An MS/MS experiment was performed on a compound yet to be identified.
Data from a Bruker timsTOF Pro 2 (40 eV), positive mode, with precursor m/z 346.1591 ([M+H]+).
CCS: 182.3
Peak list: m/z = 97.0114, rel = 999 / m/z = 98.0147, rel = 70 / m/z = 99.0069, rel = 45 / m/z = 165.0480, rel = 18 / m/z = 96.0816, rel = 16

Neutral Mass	345.1511
Precursor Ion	C18H24N3O2S+
Fragments	97.0114 C5H5S+
Formula	C18H23N3O2S
Rdbe	9
Groups	amide, tertiary amine, pyridine, piperidine, thiophene
Smiles	Cn1ccc(C(=O)NCC2CCCN(Cc3cccs3)C2)cc1=O
